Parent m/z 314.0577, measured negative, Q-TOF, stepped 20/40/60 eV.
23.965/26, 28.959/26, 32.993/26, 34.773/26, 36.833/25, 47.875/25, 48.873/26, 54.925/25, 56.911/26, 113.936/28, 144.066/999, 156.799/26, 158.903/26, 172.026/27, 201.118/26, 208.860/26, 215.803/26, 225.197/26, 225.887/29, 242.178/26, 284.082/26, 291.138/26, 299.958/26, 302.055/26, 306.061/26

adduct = [M-H]-
neutral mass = 315.0674
formula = C14H15ClFNO4
precursor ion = C14H14ClFNO4-
smiles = O=C(O)CC1COCCN1C(=O)Cc1c(F)cccc1Cl
